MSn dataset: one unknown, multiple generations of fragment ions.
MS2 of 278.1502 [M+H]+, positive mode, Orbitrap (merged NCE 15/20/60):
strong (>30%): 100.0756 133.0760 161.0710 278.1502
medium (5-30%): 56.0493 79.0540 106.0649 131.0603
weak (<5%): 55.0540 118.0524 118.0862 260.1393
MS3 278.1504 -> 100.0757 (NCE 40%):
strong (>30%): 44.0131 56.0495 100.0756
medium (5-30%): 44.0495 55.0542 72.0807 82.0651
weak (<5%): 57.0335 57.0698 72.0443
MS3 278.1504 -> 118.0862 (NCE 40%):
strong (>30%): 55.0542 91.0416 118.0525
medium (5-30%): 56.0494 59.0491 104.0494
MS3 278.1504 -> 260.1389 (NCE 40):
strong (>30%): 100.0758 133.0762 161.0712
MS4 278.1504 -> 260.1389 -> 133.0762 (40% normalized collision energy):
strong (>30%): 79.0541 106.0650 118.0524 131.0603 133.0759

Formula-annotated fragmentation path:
C14H20N3O3+ -(C9H10N2O2)-> C5H10NO+
C14H20N3O3+ -(C9H8N2O)-> C5H12NO2+
C14H20N3O3+ -(H2O)-> C14H18N3O2+ -(C6H9NO2)-> C8H9N2+
- What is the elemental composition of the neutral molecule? C14H19N3O3
- What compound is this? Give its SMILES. C(=O)(O)CCCCNC(=O)C1CCc2ncncc2C1
